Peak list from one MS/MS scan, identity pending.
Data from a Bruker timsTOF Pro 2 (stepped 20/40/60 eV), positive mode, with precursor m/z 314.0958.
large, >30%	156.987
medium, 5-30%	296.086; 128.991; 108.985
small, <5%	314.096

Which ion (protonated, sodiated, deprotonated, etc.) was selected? [M+H]+. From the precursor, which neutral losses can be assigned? H2O (water) to 296.086. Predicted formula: C15H17ClFNO3. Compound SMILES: O=C(O)CCC1CCCCN1C(=O)c1cc(Cl)ccc1F.
